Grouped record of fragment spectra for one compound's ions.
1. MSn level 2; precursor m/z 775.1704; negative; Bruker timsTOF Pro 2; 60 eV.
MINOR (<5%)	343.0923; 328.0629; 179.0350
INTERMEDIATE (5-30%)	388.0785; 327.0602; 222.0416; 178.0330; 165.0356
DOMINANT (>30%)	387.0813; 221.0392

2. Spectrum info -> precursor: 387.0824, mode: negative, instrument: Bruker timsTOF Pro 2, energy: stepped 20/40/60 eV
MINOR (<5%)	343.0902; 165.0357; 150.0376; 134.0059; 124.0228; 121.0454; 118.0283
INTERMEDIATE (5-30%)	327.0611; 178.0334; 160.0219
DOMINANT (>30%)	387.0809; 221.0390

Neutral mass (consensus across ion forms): 388.0888 from 775.1704 as [2M-H]-, 388.0897 from 387.0824 as [M-H]-
{"formula": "C19H17FN2O4S", "fragments": "from the [2M-H]- precursor, 221.0392 C10H9N2O2S-; 178.0330 C9H8NOS-; 165.0356 C9H6FO2-", "name": "3-(4-fluorophenyl)-3-[(2-methyl-3-oxo-3,4-dihydro-2H-1,4-benzothiazin-6-yl)formamido]propanoic acid", "smiles": "CC1Sc2ccc(C(=O)NC(CC(=O)O)c3ccc(F)cc3)cc2NC1=O"}
